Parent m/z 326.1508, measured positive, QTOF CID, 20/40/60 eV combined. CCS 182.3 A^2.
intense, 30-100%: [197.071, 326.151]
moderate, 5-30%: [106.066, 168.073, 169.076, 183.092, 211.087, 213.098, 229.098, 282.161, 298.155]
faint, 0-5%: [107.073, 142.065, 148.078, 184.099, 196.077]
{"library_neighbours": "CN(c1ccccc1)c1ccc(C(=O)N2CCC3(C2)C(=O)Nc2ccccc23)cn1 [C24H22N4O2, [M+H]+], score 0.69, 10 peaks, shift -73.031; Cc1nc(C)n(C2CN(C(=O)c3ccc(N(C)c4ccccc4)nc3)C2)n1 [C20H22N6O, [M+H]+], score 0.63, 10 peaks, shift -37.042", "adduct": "[M+H]+", "formula": "C18H19N3O3", "precursor_ion": "C18H20N3O3+", "fragments": "298.155 C17H20N3O2+, 282.161 C17H20N3O+, 211.087 C13H11N2O+, 197.071 C12H9N2O+, 169.076 C11H9N2+", "neutral_losses": "CO (carbon monoxide) to 298.155; CO2 (carbon dioxide) to 282.161", "rdbe": "11", "smiles": "CN(c1ccccc1)c1ccc(C(=O)N2CCCC2C(=O)O)cn1"}
